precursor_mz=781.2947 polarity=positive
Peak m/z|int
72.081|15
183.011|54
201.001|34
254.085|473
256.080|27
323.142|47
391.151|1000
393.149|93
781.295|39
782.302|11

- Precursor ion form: [2M+H]+
- Neutral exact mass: 390.1425
- Formula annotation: C17H24F2N2O4S
- Formula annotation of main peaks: 254.085 C12H16NO3S+
- Annotated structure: CCN(CC)S(=O)(=O)c1ccc(C)c(C(=O)N2CCC(OC(F)F)C2)c1
- Instrument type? Bruker timsTOF Pro 2
- CE: stepped 20/40/60 eV
- Collision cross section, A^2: 259.0
